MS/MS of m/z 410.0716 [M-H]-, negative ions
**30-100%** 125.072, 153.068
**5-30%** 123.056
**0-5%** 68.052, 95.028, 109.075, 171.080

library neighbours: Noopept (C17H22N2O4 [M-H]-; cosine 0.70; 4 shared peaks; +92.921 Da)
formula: C17H22BrN3O4
fragments: 153.068 C7H9N2O2-, 125.072 C6H9N2O-, 123.056 C6H7N2O-
smiles: C(=O)(NCC(=O)OCC)C1CCCN1C(=O)NCc1cccc(Br)c1
instrument: Bruker timsTOF Pro 2
collision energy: 60 eV
ccs: 190.5
